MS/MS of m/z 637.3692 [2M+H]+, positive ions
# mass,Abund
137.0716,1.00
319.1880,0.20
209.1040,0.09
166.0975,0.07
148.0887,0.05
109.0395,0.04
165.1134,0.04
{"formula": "C15H22N6O2", "precursor_ion": "C30H45N12O4+", "fragments": "319.1880 C15H23N6O2+; 209.1040 C9H13N4O2+; 137.0716 C7H9N2O+", "smiles": "CCn1cc(C(=O)NCC2CCC(c3nc(C)n[nH]3)O2)c(C)n1", "instrument": "Bruker timsTOF Pro 2", "collision_energy": "60 eV", "ccs": "273.7"}
